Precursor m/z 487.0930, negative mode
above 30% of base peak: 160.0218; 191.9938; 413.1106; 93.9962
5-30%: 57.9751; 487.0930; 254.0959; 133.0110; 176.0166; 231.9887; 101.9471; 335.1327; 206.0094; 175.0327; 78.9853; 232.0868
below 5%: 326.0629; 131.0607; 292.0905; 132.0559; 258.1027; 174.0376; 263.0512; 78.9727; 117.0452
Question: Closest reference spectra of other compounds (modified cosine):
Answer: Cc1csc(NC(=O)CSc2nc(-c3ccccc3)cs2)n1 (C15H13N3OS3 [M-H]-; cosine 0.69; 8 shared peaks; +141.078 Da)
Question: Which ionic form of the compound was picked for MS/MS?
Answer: [M-H]-
Question: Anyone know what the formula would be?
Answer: C22H24N4O3S3
Question: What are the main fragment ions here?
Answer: 254.0959 C11H16N3O2S-, 93.9962 CH4NO2S-, 57.9751 CNS-
Question: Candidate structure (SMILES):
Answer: C1CN(S(C)(=O)=O)CCN1c1ccccc1NC(=O)CSc1nc(-c2ccccc2)cs1
Question: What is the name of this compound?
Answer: N-{2-[4-(methylsulfonyl)-1-piperazinyl]phenyl}-2-[(4-phenyl-1,3-thiazol-2-yl)sulfanyl]acetamide
Question: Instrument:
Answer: Orbitrap ID-X
Question: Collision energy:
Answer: merged NCE 20/30/60
